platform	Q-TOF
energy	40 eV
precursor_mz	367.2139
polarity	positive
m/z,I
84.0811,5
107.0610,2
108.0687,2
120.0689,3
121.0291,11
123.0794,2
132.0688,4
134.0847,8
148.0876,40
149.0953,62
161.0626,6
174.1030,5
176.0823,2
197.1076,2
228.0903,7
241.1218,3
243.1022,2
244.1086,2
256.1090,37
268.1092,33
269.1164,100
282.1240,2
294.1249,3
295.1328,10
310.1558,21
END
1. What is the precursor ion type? [M+H]+
2. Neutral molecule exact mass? 366.2056
3. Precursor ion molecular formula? C21H27N4O2+
4. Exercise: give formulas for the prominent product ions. 310.1558 C18H20N3O2+, 269.1164 C15H15N3O2+, 268.1092 C15H14N3O2+, 256.1090 C14H14N3O2+, 148.0876 C8H10N3+
5. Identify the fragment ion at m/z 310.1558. C18H20N3O2+
6. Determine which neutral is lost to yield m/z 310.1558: C3H7N
7. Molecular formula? C21H26N4O2
8. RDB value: 11
9. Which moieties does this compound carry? amide; tertiary amine; benzene ring; pyridine; piperazine
10. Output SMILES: C=CCOc1ccc(C(=O)NCc2ccnc(N3CCN(C)CC3)c2)cc1
11. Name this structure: N-{[2-(4-methylpiperazin-1-yl)pyridin-4-yl]methyl}-4-(prop-2-en-1-yloxy)benzamide
